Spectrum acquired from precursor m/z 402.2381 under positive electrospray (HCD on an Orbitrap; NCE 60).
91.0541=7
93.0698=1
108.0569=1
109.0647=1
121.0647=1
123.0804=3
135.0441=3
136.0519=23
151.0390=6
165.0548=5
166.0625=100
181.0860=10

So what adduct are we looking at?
[M+H]+
Formula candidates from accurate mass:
C12H29F2N9O4 (-0.6 ppm), C22H31N3O4 (-1.6 ppm), C14H33ClFN7O3 (-2.3 ppm), C15H37ClN5O3P (-3.6 ppm); 28 CHNOPSFCl formulas within 5 ppm
Suggest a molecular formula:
C22H31N3O4
Write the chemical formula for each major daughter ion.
181.0860 C10H13O3+, 166.0625 C9H10O3+, 151.0390 C8H7O3+, 136.0519 C8H8O2+, 91.0541 C7H7+
Q: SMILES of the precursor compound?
COc1ccc(CN2CCN(C(=O)Cn3c(C)ccc3C)CC2)c(OC)c1OC
